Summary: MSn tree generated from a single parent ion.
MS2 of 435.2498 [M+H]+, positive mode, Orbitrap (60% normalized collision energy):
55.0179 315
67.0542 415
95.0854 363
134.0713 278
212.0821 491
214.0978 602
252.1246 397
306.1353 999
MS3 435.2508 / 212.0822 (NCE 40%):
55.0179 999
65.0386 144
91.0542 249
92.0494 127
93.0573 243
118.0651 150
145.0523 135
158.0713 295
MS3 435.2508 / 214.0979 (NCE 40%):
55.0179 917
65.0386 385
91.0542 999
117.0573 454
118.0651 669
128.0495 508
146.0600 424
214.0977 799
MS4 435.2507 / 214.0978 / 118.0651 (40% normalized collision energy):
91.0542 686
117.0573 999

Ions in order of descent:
C24H31N6O2+, minus C12H21N3O gives C12H10N3O+
C24H31N6O2+, minus C12H19N3O gives C12H12N3O+, minus C4H4N2O gives C8H8N+
- Anyone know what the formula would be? C24H30N6O2
- Candidate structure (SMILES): C(=C)C(=O)Nc1cccc(Nc2cc(N3CCCCC3CCO)nc3c(CC)cnn23)c1
- Exam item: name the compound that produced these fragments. CDK12-IN-E9
